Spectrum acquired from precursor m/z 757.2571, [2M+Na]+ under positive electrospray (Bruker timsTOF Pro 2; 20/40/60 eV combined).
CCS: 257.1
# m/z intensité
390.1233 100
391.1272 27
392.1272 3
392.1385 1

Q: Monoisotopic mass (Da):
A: 367.1332
Q: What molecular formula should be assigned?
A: C20H18FN3O3
Q: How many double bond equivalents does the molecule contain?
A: 13
